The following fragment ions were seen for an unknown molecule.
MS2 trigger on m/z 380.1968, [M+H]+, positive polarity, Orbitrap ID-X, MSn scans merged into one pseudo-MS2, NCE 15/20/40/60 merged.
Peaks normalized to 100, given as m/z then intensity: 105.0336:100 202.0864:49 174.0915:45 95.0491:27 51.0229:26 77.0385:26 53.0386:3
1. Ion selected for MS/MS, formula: C22H26N3O3+
2. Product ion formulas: 202.0864 C12H12NO2+, 174.0915 C11H12NO+, 105.0336 C7H5O+, 77.0385 C6H5+, 51.0229 C4H3+
3. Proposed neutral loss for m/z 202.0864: C10H14N2O
4. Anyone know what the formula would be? C22H25N3O3
5. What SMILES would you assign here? c1cc(CC(=O)N(C)C)ccc1NC(=O)C1CCCN1C(=O)c1ccccc1
